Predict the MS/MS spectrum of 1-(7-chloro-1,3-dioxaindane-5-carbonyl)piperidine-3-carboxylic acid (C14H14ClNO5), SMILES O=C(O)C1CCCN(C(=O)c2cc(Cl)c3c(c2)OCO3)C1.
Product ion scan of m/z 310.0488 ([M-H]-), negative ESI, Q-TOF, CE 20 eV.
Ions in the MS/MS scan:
310.0496 793 C14H13ClNO5-
266.0579 999 C13H13ClNO3-
154.9918 235 C7H4ClO2-
124.9783 55 C6H2ClO-
Ion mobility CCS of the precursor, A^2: 179.4
